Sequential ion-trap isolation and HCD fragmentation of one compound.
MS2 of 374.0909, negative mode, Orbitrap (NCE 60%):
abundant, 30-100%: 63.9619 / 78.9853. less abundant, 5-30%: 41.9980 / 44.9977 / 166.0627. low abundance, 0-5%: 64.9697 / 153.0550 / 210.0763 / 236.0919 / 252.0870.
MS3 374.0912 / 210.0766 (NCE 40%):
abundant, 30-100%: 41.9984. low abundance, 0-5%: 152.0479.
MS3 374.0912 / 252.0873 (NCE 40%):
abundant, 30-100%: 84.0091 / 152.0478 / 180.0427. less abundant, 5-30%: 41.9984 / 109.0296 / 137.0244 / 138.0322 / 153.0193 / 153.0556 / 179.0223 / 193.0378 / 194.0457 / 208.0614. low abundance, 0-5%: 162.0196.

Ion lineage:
C15H20NO8S-, minus C5H8O4S gives C10H12NO4-
What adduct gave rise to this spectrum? [M+HCOO]-
Formula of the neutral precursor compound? C14H19NO6S
Tentative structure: COc1cc(C(=O)NC2CCS(=O)(=O)C2)cc(OC)c1OC
